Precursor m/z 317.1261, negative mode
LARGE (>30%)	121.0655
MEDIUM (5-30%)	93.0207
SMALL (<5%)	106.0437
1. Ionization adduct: [M+HCOO]-
2. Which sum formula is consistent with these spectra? C14H16N4O2
3. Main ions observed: 121.0655 C8H9O-, 93.0207 C3HN4-
4. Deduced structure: Cc1cc(C)cc(OCC(O)Cn2cnc(C#N)n2)c1
5. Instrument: Bruker timsTOF Pro 2
6. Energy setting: 40 eV
7. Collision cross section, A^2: 177.8
